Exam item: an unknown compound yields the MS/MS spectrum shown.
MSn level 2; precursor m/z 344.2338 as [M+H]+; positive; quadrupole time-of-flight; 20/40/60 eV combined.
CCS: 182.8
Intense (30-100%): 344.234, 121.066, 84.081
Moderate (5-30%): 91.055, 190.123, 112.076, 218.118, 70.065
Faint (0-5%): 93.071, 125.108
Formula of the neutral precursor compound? C20H29N3O2. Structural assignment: O=C(COc1ccccc1CN1CCN2CCCC2C1)N1CCCC1. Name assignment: 2-[2-({octahydropyrrolo[1,2-a]pyrazin-2-yl}methyl)phenoxy]-1-(pyrrolidin-1-yl)ethan-1-one.
